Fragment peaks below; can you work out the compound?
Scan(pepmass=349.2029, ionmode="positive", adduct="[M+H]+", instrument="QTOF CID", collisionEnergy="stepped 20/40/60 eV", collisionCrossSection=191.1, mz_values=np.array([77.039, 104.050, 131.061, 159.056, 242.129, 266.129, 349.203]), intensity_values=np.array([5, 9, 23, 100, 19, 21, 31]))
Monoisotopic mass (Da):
348.1950
What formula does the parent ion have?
C21H25N4O+
MS2 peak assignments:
242.129 C14H16N3O+; 159.056 C9H7N2O+; 131.061 C8H7N2+; 104.050 C7H6N+; 77.039 C6H5+
Any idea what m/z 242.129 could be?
C14H16N3O+
Loss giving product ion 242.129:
C7H9N
Which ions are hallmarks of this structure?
77.039 = phenyl
What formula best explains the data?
C21H24N4O
In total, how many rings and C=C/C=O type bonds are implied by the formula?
12
What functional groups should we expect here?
amide, aniline nitrogen, benzene ring, pyridine, piperidine, imidazole
SMILES:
n1c(C(=O)N2CCC(Nc3ccc(C)cc3)CC2)cn2ccc(C)cc12
